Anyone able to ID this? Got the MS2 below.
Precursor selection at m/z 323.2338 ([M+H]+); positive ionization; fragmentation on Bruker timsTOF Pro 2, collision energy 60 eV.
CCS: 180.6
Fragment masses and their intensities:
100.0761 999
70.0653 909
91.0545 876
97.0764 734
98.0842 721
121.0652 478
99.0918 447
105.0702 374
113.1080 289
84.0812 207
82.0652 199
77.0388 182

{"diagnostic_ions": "91.0545 = benzyl/tropylium, 77.0388 = phenyl", "formula": "C18H30N2O3", "groups": "alcohol, tertiary amine, benzene ring, piperazine", "smiles": "CC(C)c1ccccc1OCC(O)CN1CCN(CCO)CC1", "name": "1-[4-(2-hydroxyethyl)piperazin-1-yl]-3-[2-(propan-2-yl)phenoxy]propan-2-ol"}
